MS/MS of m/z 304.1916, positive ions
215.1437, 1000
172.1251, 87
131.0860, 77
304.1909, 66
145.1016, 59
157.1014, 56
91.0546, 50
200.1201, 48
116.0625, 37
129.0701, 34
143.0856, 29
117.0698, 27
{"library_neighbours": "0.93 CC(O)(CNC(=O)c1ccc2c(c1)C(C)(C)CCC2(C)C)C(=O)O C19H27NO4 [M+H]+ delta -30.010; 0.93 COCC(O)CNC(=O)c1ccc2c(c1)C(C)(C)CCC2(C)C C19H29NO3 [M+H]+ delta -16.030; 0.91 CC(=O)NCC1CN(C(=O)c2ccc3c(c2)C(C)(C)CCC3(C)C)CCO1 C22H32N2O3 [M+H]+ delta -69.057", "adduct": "[M+H]+", "formula": "C18H25NO3", "smiles": "CC1(C)CCC(C)(C)c2cc(C(=O)NCCC(=O)O)ccc21", "instrument": "Bruker timsTOF Pro 2", "collision_energy": "20/40/60 eV combined", "ccs": "181.4"}
